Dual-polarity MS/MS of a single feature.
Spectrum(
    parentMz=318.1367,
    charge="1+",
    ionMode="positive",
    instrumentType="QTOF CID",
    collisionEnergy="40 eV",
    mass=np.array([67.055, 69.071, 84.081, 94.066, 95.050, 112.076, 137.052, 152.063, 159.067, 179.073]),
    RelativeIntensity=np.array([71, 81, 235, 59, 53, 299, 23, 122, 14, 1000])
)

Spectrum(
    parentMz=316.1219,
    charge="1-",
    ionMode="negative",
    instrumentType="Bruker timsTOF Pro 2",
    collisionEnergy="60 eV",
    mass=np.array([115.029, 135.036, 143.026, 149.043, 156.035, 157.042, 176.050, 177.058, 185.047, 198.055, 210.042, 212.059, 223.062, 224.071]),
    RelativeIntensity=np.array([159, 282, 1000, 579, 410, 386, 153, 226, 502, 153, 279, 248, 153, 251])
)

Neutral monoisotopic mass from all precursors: 317.1294 from 318.1367 as [M+H]+; 317.1292 from 316.1219 as [M-H]-.
- Composition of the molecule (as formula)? C15H16FN5O2
- What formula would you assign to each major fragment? from the [M+H]+ precursor, 179.073 C8H8FN4+, 112.076 C6H10NO+, 84.081 C5H10N+, 69.071 C5H9+, 67.055 C5H7+
- Structure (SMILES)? C1(C(=O)Nc2ccc(-c3nc[nH]n3)cc2F)CCCCC(=O)N1
